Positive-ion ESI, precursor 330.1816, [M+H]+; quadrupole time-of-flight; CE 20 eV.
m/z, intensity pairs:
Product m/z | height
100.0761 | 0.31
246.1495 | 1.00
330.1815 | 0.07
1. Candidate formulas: C10H25ClFN7O2 (+0.3 ppm), C18H23N3O3 (+1.2 ppm), C14H27F3NO2P (+3.6 ppm), C9H28N7O2PS (-5.9 ppm), C15H27N3O3S (-9.1 ppm); 36 CHNOPSFCl formulas within 10 ppm
2. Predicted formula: C18H23N3O3
3. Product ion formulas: 246.1495 C15H20NO2+; 100.0761 C5H10NO+
4. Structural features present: tertiary amine; benzene ring; morpholine
5. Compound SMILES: C(Cc1ccc2c(c1)CCO2)CN1CCOCC1c1nc(C)no1
6. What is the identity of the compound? 4-[3-(2,3-dihydro-1-benzofuran-5-yl)propyl]-3-(3-methyl-1,2,4-oxadiazol-5-yl)morpholine
